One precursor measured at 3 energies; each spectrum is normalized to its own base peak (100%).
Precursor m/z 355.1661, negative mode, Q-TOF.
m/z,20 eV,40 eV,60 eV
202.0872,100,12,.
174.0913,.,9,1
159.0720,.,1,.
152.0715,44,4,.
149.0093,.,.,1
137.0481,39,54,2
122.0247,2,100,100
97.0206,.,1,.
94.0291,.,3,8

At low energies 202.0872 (C12H12NO2-) dominates the spectrum; 122.0247 (C6H4NO2-) does so at high energies.
What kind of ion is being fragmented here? [M-H]-. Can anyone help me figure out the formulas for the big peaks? 202.0872 C12H12NO2-, 152.0715 C8H10NO2-, 137.0481 C7H7NO2-, 122.0247 C6H4NO2-. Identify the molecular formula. C20H24N2O4. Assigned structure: COc1ccc(OC)c(NC(=O)CCC(=O)NC(C)c2ccccc2)c1.
